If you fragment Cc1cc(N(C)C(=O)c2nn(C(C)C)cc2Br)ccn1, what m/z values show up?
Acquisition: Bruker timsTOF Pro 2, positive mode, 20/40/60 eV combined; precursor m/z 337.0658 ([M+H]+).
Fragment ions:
high (30-100%): [185.9669 [C5H5BrN3+] 228.0138 [C8H11BrN3+]]
mid (5-30%): [79.0425 [C5H5N+] 172.9352 [C4H2BrN2O+] 337.0667 [C14H18BrN4O+]]
CCS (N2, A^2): 174.2
